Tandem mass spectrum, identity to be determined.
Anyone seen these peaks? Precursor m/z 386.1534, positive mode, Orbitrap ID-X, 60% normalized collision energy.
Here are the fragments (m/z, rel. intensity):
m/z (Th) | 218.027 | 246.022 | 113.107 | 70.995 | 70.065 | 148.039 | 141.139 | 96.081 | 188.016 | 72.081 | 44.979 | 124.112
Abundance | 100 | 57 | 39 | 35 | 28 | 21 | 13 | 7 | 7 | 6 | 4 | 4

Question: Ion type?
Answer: [M+H]+
Question: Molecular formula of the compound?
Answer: C20H23N3O3S
Question: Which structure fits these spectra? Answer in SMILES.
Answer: O=C(Cc1csc(-c2ccc3c(c2)OCO3)n1)N1CCC(N2CCCC2)C1
